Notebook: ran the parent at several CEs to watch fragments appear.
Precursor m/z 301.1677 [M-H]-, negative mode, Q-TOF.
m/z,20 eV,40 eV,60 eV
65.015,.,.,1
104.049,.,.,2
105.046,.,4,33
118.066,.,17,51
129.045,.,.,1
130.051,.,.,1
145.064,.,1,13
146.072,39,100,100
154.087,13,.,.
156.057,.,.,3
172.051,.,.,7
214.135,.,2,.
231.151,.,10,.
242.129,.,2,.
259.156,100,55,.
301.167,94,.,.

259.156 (C14H19N4O-) rules the low-energy spectrum, and 146.072 (C8H8N3-) rules the high-energy one.
1. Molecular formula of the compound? C16H22N4O2
2. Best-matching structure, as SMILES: CC(=O)NC(CC(C)C)C(=O)Nc1cc(C)c2cn[nH]c2c1
